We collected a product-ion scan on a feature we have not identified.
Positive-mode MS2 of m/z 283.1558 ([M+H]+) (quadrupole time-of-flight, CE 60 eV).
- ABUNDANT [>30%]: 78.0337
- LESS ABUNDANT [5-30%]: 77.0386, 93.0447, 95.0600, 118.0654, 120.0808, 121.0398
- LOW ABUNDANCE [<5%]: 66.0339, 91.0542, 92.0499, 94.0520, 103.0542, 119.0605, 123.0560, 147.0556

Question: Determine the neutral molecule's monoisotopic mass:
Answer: 282.1481
Question: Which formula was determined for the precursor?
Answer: C16H19N4O+
Question: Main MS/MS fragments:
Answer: 121.0398 C6H5N2O+; 120.0808 C8H10N+; 78.0337 C5H4N+
Question: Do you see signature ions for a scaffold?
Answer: 77.0386 = phenyl
Question: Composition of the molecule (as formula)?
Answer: C16H18N4O
Question: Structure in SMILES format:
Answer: c1nccc(N)c1C(=O)N1CCN(c2ccccc2)CC1
